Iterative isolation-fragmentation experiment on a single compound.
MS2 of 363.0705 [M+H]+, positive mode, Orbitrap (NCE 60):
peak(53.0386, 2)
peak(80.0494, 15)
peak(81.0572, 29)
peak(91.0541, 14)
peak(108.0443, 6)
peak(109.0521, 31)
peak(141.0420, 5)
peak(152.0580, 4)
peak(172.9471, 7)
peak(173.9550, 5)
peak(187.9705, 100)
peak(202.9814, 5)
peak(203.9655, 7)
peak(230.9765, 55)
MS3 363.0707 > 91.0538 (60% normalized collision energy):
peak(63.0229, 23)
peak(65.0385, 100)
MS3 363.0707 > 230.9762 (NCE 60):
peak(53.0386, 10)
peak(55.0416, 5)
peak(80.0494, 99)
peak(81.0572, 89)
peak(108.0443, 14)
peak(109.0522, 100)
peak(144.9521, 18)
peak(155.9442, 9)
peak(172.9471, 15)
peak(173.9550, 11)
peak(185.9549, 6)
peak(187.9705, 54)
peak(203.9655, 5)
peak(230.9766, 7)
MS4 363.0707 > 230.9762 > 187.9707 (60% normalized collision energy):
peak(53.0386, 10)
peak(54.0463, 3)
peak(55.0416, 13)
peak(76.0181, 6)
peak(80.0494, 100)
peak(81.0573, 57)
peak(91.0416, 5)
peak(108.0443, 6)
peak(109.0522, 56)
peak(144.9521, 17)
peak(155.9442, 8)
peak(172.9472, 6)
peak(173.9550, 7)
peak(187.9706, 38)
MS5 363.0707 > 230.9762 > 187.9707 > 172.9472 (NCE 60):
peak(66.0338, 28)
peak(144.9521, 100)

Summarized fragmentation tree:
C17H20BrN2O2+ -(C10H12)-> C7H8BrN2O2+ -(CHNO)-> C6H7BrNO+ -(CH3)-> C5H4BrNO+
What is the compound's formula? C17H19BrN2O2. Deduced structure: CCC(C)(NC(=O)c1cc(=O)n(C)cc1Br)c1ccccc1.
